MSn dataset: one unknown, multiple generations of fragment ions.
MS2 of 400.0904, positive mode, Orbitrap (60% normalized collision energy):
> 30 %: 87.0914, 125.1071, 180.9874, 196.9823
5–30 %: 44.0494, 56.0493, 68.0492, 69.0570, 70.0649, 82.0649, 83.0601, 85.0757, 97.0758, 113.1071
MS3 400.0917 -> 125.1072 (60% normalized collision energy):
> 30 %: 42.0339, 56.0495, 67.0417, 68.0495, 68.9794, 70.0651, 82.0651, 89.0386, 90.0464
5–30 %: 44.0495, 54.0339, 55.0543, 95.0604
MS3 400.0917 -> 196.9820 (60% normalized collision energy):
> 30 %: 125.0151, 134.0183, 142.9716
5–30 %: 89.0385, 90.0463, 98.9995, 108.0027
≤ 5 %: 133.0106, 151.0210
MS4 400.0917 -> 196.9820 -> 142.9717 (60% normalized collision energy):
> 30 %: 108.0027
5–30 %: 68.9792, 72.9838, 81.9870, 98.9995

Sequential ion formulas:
C17H23ClN3O2S2+ -(C10H10ClNO2S2)-> C7H13N2+
adduct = [M+H]+
formula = C17H22ClN3O2S2
smiles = s1c(C)c(S(=O)(=O)N2CCC(N3CCNCC3)C2)c2cc(Cl)ccc12
name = 1-{1-[(5-chloro-2-methyl-1-benzothiophen-3-yl)sulfonyl]pyrrolidin-3-yl}piperazine
